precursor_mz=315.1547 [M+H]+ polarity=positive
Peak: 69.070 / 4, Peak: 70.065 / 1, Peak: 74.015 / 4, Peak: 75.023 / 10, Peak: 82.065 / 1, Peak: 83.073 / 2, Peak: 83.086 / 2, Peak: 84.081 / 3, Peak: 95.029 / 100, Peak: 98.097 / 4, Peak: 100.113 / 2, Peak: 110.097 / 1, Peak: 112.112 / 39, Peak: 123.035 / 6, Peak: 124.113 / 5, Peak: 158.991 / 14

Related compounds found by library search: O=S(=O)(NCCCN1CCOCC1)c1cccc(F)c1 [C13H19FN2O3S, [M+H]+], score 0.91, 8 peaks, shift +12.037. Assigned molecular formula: C15H23FN2O2S. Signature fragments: 84.081 = tetrahydropyridinium (piperidine type). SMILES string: CC1CCCN(CCCNS(=O)(=O)c2ccc(F)cc2)C1. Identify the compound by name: 4-fluoro-N-[3-(3-methylpiperidin-1-yl)propyl]benzene-1-sulfonamide. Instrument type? Bruker timsTOF Pro 2. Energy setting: 60 eV. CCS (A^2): 169.4.
